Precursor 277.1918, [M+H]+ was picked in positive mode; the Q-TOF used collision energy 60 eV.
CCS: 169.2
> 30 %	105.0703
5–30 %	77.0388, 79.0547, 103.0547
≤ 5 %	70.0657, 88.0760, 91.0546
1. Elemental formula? C16H24N2O2
2. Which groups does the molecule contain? amide, secondary amine, benzene ring, morpholine
3. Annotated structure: O1CCN(C(=O)CNC(C)Cc2ccccc2C)CC1
